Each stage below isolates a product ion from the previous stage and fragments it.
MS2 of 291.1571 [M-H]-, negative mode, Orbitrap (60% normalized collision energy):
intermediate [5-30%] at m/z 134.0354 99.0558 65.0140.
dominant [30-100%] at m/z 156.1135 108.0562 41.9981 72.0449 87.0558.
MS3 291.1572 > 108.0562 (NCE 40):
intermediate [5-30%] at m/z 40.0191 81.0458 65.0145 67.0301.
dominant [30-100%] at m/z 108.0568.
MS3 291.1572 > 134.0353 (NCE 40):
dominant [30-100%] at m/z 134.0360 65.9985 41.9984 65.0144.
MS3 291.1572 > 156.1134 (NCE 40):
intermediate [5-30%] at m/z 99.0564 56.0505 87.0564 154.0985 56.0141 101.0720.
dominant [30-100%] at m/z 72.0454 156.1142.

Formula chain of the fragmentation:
C13H19N6O2- -(C8H13N3O2)-> C5H6N3-
C13H19N6O2- -(C7H15N3O)-> C6H4N3O-
C13H19N6O2- -(C6H5N3O)-> C7H14N3O-
Based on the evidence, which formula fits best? C13H20N6O2. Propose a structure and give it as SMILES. CNC(=O)CN1CCN(C(=O)Nc2ccnnc2C)CC1.
